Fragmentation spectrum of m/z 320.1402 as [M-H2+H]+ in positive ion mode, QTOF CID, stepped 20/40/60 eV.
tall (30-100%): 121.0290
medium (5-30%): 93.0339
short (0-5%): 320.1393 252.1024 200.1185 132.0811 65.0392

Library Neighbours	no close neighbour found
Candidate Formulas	C19H19N3O2 (+2.6 ppm), C9H17F2N9O2 (+3.9 ppm), C16H23N3O2S (-7.9 ppm), C13H24ClN3O4 (+9.5 ppm); 34 CHNOPSFCl formulas within 10 ppm
Formula	C19H19N3O2
Fragments	200.1185 C12H14N3+; 121.0290 C7H5O2+; 93.0339 C6H5O+
Smiles	O=C(CCc1ccoc1)N1CC(n2cccn2)Cc2ccccc21
Name	3-(furan-3-yl)-1-[3-(1H-pyrazol-1-yl)-1,2,3,4-tetrahydroquinolin-1-yl]propan-1-one
